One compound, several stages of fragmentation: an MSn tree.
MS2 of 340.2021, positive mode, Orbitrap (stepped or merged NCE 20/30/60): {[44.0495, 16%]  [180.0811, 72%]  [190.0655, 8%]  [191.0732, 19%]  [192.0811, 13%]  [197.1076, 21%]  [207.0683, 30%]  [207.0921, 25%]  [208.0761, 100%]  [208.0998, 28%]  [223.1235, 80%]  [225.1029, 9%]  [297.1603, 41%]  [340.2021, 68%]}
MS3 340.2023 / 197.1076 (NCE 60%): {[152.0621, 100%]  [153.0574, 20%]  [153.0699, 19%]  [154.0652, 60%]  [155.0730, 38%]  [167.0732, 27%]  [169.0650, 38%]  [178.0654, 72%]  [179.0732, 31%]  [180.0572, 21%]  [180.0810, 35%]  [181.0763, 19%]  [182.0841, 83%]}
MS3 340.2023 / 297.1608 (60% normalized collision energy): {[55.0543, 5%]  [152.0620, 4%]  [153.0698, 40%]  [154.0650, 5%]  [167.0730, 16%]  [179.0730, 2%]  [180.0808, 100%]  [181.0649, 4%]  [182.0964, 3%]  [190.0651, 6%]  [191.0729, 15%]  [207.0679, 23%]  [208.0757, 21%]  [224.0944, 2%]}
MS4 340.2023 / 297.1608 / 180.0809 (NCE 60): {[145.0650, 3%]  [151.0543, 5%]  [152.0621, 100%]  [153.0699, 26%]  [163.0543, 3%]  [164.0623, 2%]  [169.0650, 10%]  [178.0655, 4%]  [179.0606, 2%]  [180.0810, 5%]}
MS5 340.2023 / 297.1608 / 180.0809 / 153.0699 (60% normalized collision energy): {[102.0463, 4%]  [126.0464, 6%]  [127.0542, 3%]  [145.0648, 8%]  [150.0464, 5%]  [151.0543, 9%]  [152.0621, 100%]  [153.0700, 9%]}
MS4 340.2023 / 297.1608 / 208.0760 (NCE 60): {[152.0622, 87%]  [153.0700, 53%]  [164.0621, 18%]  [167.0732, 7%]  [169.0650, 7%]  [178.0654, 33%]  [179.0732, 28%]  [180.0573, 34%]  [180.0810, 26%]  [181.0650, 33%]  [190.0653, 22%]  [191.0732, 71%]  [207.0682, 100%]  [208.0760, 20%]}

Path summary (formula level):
C20H26N3O2+, minus C7H13NO2 gives C13H13N2+
C20H26N3O2+, minus C2H5N gives C18H21N2O2+, minus C5H11NO2 gives C13H10N+, minus CHN gives C12H9+
C20H26N3O2+, minus C2H5N gives C18H21N2O2+, minus C4H11NO gives C14H10NO+
ADDUCT	[M+H]+
FORMULA	C20H25N3O2
SMILES	CCC(CO)NC(=O)C1C=C2c3cccc4[nH]cc(c34)CC2N(C)C1
NAME	methylergonovine
